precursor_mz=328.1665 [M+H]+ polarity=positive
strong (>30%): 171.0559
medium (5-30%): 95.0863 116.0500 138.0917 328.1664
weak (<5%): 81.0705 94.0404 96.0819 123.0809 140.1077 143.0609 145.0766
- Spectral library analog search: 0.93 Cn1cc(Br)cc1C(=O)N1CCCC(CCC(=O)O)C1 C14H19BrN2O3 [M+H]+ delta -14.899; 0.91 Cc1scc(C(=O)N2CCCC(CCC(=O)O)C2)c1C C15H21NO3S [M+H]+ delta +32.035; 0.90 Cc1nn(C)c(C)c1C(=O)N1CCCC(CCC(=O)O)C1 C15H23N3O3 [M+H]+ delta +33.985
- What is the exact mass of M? 327.1583
- Formulas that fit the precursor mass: C18H21N3O3 (+2.8 ppm), C12H23F2N3O5 (-4.1 ppm), C23H21NO (-9.4 ppm); 35 CHNOPSFCl formulas within 10 ppm
- Which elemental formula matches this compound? C18H21N3O3
- Major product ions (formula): 171.0559 C10H7N2O+, 145.0766 C9H9N2+, 143.0609 C9H7N2+, 140.1077 C8H14NO+, 138.0917 C8H12NO+, 96.0819 C6H10N+, 95.0863 C7H11+
- Suggested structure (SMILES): O=C(O)CCC1CCCN(C(=O)c2cncn2-c2ccccc2)C1
- Title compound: 3-[1-(1-phenyl-1H-imidazole-5-carbonyl)piperidin-3-yl]propanoic acid
- Instrument: Bruker timsTOF Pro 2
- CE: 40 eV
- CCS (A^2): 174.2
